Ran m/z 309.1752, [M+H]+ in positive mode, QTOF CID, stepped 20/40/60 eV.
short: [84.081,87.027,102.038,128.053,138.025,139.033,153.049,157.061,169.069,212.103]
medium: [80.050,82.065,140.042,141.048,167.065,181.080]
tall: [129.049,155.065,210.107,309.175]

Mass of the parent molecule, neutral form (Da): 308.1671
Write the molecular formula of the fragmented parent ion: C15H25N4OS+
Exercise: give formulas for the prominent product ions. 210.107 C10H16N3S+; 155.065 C7H11N2S+; 129.049 C5H9N2S+
Which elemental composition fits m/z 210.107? C10H16N3S+
Precursor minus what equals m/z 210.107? C5H9NO
Give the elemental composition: C15H24N4OS
DBE: 6
Detected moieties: amide, tertiary amine, aniline nitrogen, piperazine, pyrrolidine, thiazole
Deduced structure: CCc1cnc(N2CCN(CC(=O)N3CCCC3)CC2)s1
Name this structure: 2-[4-(5-ethyl-1,3-thiazol-2-yl)piperazin-1-yl]-1-(pyrrolidin-1-yl)ethan-1-one
